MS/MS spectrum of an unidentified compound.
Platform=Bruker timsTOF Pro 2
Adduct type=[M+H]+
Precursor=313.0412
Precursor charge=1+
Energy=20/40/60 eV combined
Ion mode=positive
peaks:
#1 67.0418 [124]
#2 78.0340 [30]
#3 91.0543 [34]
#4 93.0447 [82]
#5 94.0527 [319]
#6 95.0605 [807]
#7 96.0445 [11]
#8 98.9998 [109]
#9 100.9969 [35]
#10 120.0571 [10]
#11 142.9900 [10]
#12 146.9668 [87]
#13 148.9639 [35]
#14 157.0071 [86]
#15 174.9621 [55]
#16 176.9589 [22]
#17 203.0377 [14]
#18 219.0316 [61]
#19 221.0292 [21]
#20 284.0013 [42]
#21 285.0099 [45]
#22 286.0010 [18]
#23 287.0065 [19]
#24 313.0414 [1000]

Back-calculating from [M+H]+, 313.0412 - 1.0073 yields a neutral mass of 312.0339 Da.
Elemental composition C13H13ClN2O3S (+1.2 ppm, RDBE 8), picked from 91 formulas within 10 ppm.
Reading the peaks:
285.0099 C11H10ClN2O3S+, loss of ethylene (C2H4)
284.0013 C11H9ClN2O3S+, loss of C2H5
174.9621 C6H4ClO2S+, loss of C7H10N2O
157.0071 C5H5N2O2S+, loss of C8H9ClO
146.9668 C5H4ClOS+, loss of C8H10N2O2
98.9998 C5H4Cl+, loss of C8H10N2O3S
95.0605 C5H7N2+, loss of C8H7ClO3S
94.0527 C5H6N2+, loss of C8H8ClO3S
93.0447 C5H5N2+, loss of C8H9ClO3S
Suggested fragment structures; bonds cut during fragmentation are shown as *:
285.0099 *Oc1ccc(Cl)cc1S(=O)(=O)Nc1ccncc1
284.0013 *Oc1ccc(Cl)cc1S(=O)(=O)Nc1ccncc1
174.9621 *c1ccc(Cl)cc1S(*)(=O)=O
157.0071 *S(=O)(=O)Nc1ccncc1
These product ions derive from CCOc1ccc(Cl)cc1S(=O)(=O)Nc1ccncc1, molecular formula C13H13ClN2O3S.
